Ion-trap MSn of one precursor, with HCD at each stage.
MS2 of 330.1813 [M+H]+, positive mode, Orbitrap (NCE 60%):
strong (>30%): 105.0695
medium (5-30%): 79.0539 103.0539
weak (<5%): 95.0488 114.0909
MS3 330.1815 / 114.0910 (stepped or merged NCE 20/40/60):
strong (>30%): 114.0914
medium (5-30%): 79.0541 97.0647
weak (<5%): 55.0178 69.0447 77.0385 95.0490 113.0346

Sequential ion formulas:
C18H24N3O3+, minus C12H12N2O2 gives C6H12NO+
1. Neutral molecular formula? C18H23N3O3
2. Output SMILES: Cc1ccccc1CNC1CC(Cn2cc(C(=O)O)cn2)CC1O
